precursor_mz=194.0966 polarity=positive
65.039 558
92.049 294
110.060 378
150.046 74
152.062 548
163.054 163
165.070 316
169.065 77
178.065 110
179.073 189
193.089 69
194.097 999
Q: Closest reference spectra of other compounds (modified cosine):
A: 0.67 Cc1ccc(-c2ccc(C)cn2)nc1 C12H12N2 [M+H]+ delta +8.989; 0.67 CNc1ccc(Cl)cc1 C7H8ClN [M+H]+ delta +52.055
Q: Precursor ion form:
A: [M+H]+
Q: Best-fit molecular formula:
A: C14H11N
Q: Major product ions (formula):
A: 179.073 C13H9N+; 163.054 C13H7+; 92.049 C6H6N+
Q: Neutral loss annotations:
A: CH3 (a methyl radical) to 179.073
Q: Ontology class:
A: Methylpyridines
Q: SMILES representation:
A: Cc1cccc(C#Cc2ccccc2)n1
Q: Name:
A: MPEP
Q: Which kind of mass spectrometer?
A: Orbitrap ID-X, MSn scans merged into one pseudo-MS2
Q: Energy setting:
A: NCE 20/40/60 merged
